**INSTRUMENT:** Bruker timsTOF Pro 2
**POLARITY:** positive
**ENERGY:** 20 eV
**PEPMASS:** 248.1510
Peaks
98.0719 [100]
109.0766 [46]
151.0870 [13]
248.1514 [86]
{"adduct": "[M+H]+", "formula": "C12H17N5O", "precursor_ion": "C12H18N5O+", "smiles": "Cc1c(CCC(=O)Nc2ccnn2C)cnn1C"}
